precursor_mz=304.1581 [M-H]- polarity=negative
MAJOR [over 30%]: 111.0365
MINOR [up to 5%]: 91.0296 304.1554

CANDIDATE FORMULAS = C15H20FN5O (+0.6 ppm), C14H27NO4S (-2.3 ppm), C12H21F2N5O2 (-3.1 ppm), C10H23N7O2S (+6.5 ppm), C16H29Cl2N (-7.6 ppm); 17 CHNOPSFCl formulas within 10 ppm
FORMULA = C15H20FN5O
GROUPS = urea; pyridine; pyrazole; aryl fluoride
SMILES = CCc1nn(C)c(CC)c1CNC(=O)Nc1ccncc1F
INSTRUMENT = Bruker timsTOF Pro 2
COLLISION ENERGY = stepped 20/40/60 eV
CCS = 176.9
